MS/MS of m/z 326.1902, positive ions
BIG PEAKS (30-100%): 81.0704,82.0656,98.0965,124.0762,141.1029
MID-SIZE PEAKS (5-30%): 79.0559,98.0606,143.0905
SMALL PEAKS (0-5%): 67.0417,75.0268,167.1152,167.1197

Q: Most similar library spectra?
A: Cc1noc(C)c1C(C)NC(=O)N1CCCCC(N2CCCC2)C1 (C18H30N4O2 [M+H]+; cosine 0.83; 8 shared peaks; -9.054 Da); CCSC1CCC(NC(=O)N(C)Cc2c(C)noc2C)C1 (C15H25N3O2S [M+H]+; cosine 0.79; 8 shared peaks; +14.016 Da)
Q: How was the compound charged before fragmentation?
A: [M+H]+
Q: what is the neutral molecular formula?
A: C16H27N3O2S
Q: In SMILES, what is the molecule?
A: n1oc(C)c(C(C)NC(=O)NC2CCCC(SCC)C2)c1C
Q: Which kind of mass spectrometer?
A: Bruker timsTOF Pro 2
Q: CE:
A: 40 eV
Q: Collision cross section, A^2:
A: 180.2
